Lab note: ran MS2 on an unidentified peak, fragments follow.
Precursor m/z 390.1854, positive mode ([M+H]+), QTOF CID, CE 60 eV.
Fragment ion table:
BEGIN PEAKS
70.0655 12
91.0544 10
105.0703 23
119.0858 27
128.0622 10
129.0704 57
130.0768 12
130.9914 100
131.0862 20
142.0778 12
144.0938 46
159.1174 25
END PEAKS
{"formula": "C20H27N3O3S", "name": "4-{[2-(2,5-dimethylphenyl)pyrrolidin-1-yl]sulfonyl}-1-(oxan-4-yl)-1H-pyrazole", "smiles": "Cc1ccc(C)c(C2CCCN2S(=O)(=O)c2cnn(C3CCOCC3)c2)c1"}
